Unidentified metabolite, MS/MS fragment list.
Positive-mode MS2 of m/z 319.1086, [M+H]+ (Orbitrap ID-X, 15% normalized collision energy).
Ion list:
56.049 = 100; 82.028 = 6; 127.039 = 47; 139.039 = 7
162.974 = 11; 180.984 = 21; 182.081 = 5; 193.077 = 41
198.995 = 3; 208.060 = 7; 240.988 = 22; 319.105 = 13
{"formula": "C16H15FN2O4", "smiles": "Cc1cc(OC2CN(C(=O)Nc3ccccc3F)C2)cc(=O)o1"}
